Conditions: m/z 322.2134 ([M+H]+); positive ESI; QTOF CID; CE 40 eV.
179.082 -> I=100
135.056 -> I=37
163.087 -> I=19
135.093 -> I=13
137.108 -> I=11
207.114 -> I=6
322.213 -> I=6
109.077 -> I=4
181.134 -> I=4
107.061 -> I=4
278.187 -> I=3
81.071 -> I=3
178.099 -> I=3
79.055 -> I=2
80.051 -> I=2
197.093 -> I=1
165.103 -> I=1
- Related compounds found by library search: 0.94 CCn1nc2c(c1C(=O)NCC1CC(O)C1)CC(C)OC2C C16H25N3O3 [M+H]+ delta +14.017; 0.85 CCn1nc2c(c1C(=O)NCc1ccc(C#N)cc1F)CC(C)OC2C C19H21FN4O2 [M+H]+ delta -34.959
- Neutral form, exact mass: 321.2052
- Which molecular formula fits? C17H27N3O3
- What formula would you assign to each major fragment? 179.082 C9H11N2O2+, 163.087 C9H11N2O+, 137.108 C8H13N2+, 135.093 C8H11N2+, 135.056 C7H7N2O+
- Report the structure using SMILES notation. CCn1nc2c(c1C(=O)NCCC1CC(O)C1)CC(C)OC2C
